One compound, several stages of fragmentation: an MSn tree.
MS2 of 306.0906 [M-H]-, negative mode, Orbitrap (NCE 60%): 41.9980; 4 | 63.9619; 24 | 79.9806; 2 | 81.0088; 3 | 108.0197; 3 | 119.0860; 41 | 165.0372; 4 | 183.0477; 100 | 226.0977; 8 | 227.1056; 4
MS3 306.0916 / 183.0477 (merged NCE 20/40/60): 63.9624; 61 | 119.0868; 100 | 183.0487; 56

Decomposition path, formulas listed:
C14H16N3O3S-, minus C5H5N3O gives C9H11O2S-
{"formula": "C14H17N3O3S", "smiles": "COc1ncc(NS(=O)(=O)c2c(C)cc(C)cc2C)cn1"}
